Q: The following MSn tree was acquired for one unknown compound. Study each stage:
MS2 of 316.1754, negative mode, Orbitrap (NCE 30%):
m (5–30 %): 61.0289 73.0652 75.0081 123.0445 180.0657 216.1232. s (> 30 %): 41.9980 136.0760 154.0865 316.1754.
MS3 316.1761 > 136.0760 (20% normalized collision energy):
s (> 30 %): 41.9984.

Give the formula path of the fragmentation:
C15H26NO6- -(C7H16O5)-> C8H10NO-
PRECURSOR_TYPE: [M-H]-. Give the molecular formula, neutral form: C15H27NO6. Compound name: Monomethyl auristatin E intermediate-2. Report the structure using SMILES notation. COCOC(C(C)C(=O)O)C1CCCN1C(=O)OC(C)(C)C.
